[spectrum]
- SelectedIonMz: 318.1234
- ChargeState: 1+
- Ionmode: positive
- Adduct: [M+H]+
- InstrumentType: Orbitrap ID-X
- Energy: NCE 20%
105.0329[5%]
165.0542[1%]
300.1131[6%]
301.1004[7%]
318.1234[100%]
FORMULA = C19H15N3O2
SMILES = O=C(Nc1ccc(NC(=O)c2cccnc2)cc1)c1ccccc1
